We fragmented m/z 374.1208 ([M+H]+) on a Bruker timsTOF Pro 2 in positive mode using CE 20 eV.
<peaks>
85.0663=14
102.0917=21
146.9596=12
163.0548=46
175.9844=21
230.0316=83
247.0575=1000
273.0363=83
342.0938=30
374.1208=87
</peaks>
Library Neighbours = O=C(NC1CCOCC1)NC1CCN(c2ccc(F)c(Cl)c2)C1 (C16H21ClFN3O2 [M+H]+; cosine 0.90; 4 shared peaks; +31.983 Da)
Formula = C15H23N3O4S2
Fragments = 273.0363 C10H13N2O3S2+, 247.0575 C9H15N2O2S2+, 230.0316 C9H12NO2S2+
Smiles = COC1CC(NC(=O)NCC2CCN(S(=O)(=O)c3cccs3)C2)C1
